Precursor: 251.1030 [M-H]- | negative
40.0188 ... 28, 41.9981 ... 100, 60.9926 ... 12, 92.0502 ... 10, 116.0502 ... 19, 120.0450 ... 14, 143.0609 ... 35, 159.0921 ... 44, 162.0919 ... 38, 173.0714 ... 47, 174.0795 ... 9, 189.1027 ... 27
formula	C12H16N2O4
precursor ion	C12H15N2O4-
diagnostic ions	41.9981 = cyanate
rdbe	6
smiles	c1ccc(N(C)C)cc1C(=O)NC(CO)C(=O)O
instrument	Orbitrap ID-X
collision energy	60% (normalized)
